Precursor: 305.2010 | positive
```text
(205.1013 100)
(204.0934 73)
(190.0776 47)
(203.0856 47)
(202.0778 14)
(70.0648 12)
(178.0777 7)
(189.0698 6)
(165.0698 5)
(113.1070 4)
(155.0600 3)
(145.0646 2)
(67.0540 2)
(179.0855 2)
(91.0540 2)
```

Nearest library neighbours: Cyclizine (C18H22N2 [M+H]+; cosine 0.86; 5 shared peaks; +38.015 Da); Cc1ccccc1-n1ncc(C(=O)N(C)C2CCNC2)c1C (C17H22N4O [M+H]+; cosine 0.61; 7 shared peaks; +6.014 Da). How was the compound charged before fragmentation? [M+H]+. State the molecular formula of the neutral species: C21H24N2. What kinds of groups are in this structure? tertiary amine; benzene ring; piperazine. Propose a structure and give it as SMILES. CN1CCN(CC2c3ccccc3C=Cc3ccccc32)CC1. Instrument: Orbitrap ID-X. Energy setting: 60% (normalized).
